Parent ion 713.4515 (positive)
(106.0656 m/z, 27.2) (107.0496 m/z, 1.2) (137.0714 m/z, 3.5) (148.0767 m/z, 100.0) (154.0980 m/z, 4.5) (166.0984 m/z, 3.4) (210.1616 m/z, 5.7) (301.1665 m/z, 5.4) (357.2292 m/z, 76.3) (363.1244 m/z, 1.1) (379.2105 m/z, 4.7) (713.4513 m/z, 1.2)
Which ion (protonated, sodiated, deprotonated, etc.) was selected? [2M+H]+. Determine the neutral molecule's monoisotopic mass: 356.2212. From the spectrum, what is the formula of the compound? C20H28N4O2. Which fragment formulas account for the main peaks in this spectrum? 357.2292 C20H29N4O2+; 301.1665 C16H21N4O2+; 210.1616 C11H20N3O+; 148.0767 C9H10NO+; 106.0656 C7H8N+. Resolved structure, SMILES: CC(=O)Nc1ccc(CNC(=O)c2cc(C(C)C)n(C(C)(C)C)n2)cc1. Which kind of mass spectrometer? Bruker timsTOF Pro 2. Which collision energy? 20/40/60 eV combined. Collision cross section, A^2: 266.5.
